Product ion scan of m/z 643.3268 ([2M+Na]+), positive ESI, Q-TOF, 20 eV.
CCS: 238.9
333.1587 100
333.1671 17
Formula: C19H22N2O2
